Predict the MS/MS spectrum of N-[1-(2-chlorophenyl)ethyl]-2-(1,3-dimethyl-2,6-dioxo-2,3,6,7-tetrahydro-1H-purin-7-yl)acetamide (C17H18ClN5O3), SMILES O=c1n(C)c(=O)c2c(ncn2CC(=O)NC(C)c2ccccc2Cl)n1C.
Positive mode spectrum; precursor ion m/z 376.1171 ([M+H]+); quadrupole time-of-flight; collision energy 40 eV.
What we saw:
abundant (>30%): m/z 139.032 [C8H8Cl+] / 103.055 [C8H7+]
less abundant (5-30%): m/z 193.073 [C8H9N4O2+] / 181.073 [C7H9N4O2+] / 238.094 [C9H12N5O3+]
low abundance (<5%): m/z 77.039 [C6H5+] / 221.067 [C9H9N4O3+] / 125.016 [C7H6Cl+] / 124.051
Collision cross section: 186.2
